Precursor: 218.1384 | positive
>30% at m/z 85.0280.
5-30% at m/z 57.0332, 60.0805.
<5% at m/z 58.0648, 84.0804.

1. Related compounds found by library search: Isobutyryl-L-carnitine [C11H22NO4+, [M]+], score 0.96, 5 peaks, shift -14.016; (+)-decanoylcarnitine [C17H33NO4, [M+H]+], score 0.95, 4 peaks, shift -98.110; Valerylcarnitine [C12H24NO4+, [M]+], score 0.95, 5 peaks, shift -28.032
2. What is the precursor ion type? [M]+
3. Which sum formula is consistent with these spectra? C10H20NO4+
4. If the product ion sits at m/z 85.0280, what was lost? C6H15NO2
5. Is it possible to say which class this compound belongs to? Fatty Acyls / Fatty acid esters
6. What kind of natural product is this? Fatty acids > Fatty esters > Fatty acyl carnitines
7. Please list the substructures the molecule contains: carboxylic acid, ester, quaternary ammonium
8. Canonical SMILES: CCC(=O)OC(CC(=O)O)C[N+](C)(C)C
9. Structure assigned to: Propionyl-L-Carnitine
10. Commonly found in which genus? Homo
11. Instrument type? Orbitrap ID-X
12. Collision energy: NCE 60%
